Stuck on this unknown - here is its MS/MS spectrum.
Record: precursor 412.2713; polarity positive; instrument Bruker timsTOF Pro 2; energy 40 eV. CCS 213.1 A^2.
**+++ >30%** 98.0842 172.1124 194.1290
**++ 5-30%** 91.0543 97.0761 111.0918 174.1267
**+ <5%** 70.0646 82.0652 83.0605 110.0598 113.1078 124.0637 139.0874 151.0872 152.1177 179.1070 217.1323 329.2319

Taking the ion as [M+H]+, the neutral mass is 412.2713 - 1.0073 = 411.2640 Da.
35 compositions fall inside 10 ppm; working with C23H33N5O2 (+1.5 ppm; RDBE 10).
With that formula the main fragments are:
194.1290 C10H16N3O+, loss of C13H18N2O
174.1267 C12H16N+, loss of C11H18N4O2
172.1124 C12H14N+, loss of C11H20N4O2
152.1177 C8H14N3+, loss of C15H20N2O2
151.0872 C8H11N2O+, loss of C15H23N3O
111.0918 C6H11N2+, loss of C17H23N3O2
98.0842 C5H10N2+, loss of C18H24N3O2
97.0761 C5H9N2+, loss of C18H25N3O2
91.0543 C7H7+, loss of C16H27N5O2; benzyl/tropylium
Spectrum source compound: Cc1cc(CN2CCN(CC(=O)NC3CCN(Cc4ccccc4)CC3)CC2)no1, C23H33N5O2.
